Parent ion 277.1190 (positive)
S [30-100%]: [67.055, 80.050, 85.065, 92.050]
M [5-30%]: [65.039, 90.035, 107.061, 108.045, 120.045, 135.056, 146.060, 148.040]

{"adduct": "[M+H]+", "candidate_formulas": "C11H17FN2O5 (-1.5 ppm), C14H16N2O4 (+2.6 ppm), C12H21FN2S2 (-4.7 ppm), C12H13FN6O (-6.4 ppm), C13H19F2O2P (+9.6 ppm); 25 CHNOPSFCl formulas within 10 ppm", "formula": "C14H16N2O4", "fragments": "92.050 C6H6N+; 85.065 C5H9O+; 67.055 C5H7+", "smiles": "N(C(=O)C1CCCCO1)c1cccc2c1OCC(=O)N2", "instrument": "Bruker timsTOF Pro 2", "collision_energy": "60 eV", "ccs": "164.2"}
